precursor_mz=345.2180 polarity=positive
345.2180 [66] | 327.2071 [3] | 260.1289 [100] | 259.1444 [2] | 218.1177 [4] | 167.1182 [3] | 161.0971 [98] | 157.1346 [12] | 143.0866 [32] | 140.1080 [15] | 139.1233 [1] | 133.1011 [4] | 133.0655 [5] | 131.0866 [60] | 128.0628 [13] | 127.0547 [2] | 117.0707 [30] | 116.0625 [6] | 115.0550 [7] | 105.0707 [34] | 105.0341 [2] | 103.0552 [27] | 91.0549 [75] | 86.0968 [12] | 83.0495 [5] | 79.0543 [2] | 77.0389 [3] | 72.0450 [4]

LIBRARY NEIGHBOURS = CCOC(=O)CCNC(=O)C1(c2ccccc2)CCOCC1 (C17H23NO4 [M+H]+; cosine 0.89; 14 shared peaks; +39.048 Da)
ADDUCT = [M+H]+
FORMULA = C20H28N2O3
FRAGMENTS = 260.1289 C15H18NO3+, 161.0971 C11H13O+, 143.0866 C11H11+, 131.0866 C10H11+, 117.0707 C9H9+, 105.0707 C8H9+, 103.0552 C8H7+, 91.0549 C7H7+
SMILES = O=C(CCNC(=O)C1(c2ccccc2)CCOCC1)NC1CCCC1
INSTRUMENT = Bruker timsTOF Pro 2
COLLISION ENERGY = stepped 20/40/60 eV
CCS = 191.8
